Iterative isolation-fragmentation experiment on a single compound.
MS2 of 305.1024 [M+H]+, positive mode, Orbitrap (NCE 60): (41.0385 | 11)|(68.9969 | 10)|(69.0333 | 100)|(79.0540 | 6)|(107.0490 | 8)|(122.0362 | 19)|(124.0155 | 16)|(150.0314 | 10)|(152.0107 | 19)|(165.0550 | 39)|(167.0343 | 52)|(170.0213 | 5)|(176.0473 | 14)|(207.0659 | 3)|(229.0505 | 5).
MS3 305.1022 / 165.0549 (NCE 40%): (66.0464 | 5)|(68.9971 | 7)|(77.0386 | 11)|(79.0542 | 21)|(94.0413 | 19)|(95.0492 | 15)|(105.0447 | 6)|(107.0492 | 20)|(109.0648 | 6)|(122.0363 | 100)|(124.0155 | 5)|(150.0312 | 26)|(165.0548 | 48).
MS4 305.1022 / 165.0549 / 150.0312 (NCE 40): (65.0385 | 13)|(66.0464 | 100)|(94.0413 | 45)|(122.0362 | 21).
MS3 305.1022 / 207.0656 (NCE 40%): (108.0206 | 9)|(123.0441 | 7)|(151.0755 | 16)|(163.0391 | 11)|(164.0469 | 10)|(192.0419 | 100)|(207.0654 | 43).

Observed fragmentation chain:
C16H17O6+, minus C7H8O3 gives C9H9O3+, minus CH3 gives C8H6O3+
C16H17O6+, minus C5H6O2 gives C11H11O4+
Elemental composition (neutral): C16H16O6. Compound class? Organoheterocyclic compounds / Benzofurans. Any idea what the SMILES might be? COC1=CC(=O)CC(C)C12Oc1cc(OC)cc(O)c1C2=O.
